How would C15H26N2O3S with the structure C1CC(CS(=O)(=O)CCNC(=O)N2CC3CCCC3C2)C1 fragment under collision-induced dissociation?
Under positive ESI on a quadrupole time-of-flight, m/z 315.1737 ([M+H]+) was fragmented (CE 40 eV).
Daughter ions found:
strong (>30%): 95.086 [C7H11+] 138.092 [C8H12NO+]
medium (5-30%): 93.071 [C7H9+] 112.113 [C7H14N+]
weak (<5%): 110.097 [C7H12N+] 81.070 [C6H9+] 109.065 [C7H9O+]
